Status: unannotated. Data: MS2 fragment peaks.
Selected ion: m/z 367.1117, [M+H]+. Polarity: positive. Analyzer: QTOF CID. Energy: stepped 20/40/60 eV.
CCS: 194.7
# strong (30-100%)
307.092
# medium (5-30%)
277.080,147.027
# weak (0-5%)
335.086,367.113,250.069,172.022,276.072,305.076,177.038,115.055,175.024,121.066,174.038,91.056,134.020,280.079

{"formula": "C20H18N2O3S", "groups": "amide, methoxy, benzene ring, thiazole", "smiles": "c12cc(-c3csc(NC(=O)C(OC)c4ccccc4)n3)ccc1COC2"}
